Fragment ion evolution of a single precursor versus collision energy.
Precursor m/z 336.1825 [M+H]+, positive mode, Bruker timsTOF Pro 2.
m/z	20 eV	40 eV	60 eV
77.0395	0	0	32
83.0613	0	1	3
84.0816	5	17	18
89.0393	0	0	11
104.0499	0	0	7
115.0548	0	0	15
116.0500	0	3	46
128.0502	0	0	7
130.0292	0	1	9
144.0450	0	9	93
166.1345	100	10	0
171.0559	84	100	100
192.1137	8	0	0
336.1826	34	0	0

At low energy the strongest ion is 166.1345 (C9H16N3+), but at high energy 171.0559 (C10H7N2O+) outgrows it.
{"formula": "C19H21N5O", "smiles": "Cc1cnn(C2CCN(C(=O)c3c[nH]nc3-c3ccccc3)CC2)c1"}
